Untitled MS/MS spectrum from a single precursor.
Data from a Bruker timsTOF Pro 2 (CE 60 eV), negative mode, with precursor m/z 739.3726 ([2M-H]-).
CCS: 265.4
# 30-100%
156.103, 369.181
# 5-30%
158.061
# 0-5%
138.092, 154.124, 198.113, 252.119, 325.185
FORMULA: C21H26N2O4
SMILES: O=C(O)CCC1CCCN(C(=O)CCCc2ncc(-c3ccccc3)o2)C1
NAME: 3-{1-[4-(5-phenyl-1,3-oxazol-2-yl)butanoyl]piperidin-3-yl}propanoic acid
